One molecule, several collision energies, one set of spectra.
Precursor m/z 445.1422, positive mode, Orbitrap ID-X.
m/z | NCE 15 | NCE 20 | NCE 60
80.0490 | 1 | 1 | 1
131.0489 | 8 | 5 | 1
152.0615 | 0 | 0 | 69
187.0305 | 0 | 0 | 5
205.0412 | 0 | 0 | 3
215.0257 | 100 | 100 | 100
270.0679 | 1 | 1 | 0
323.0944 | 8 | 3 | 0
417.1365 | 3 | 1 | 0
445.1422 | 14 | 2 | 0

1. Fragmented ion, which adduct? [M+H]+
2. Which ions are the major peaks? 215.0257 C13H8ClO+, 152.0615 C12H8+
3. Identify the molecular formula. C25H21ClN4O2
4. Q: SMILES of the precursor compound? C(Oc1ccccc1)c1cn(C2CN(C(=O)c3ccc(-c4cccc(Cl)c4)cc3)C2)nn1
